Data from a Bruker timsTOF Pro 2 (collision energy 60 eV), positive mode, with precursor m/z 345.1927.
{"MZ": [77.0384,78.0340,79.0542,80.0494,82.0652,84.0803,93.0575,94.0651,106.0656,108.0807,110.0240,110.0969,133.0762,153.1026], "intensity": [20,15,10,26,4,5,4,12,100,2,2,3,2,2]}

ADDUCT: [M+H]+
FORMULA: C18H24N4O3
PRECURSOR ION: C18H25N4O3+
FRAGMENTS: 106.0656 C7H8N+; 94.0651 C6H8N+; 93.0575 C6H7N+; 84.0803 C5H10N+; 80.0494 C5H6N+; 79.0542 C6H7+; 78.0340 C5H4N+; 77.0384 C6H5+
SMILES: COCc1nocc1C(=O)NC1CCN(C(C)c2ccncc2)CC1
